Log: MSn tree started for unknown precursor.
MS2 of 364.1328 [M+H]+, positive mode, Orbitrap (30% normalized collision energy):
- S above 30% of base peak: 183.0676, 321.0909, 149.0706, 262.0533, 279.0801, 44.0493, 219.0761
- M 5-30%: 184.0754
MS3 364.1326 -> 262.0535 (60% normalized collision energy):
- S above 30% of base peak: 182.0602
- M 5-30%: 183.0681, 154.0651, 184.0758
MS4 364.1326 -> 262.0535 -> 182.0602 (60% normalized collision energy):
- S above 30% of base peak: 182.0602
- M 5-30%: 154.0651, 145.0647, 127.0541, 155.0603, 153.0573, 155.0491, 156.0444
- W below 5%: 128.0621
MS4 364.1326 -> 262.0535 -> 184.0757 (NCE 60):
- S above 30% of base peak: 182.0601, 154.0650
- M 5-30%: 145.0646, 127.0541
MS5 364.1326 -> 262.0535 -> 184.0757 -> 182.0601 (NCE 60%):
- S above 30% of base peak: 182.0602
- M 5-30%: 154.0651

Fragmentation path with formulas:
C17H22N3O4S+ -(C4H10N2O)-> C13H12NO3S+ -(CH4O2S)-> C12H8NO+
C17H22N3O4S+ -(C4H10N2O)-> C13H12NO3S+ -(CH2O2S)-> C12H10NO+ -(H2)-> C12H8NO+
{"formula": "C17H21N3O4S", "smiles": "CC(N)CC(=O)NCc1cccnc1Oc1cccc(S(C)(=O)=O)c1"}
